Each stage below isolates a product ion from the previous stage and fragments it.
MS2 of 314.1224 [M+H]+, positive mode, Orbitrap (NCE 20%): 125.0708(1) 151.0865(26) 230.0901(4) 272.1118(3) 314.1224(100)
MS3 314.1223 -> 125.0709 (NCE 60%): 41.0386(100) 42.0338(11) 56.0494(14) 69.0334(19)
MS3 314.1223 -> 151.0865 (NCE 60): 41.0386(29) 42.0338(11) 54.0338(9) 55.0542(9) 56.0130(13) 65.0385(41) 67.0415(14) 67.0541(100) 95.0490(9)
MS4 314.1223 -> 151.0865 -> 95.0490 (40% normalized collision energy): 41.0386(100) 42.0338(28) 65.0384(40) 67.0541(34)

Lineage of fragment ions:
C13H15F3N5O+ -(C7H6F3N3)-> C6H9N2O+
C13H15F3N5O+ -(C5H4F3N3)-> C8H11N2O+ -(C2H4N2)-> C6H7O+
What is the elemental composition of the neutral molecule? C13H14F3N5O
Top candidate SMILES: Cc1nnc(C2CCCN(c3nccc(C(F)(F)F)n3)C2)o1
Name: 2-[3-(5-methyl-1,3,4-oxadiazol-2-yl)piperidin-1-yl]-4-(trifluoromethyl)pyrimidine
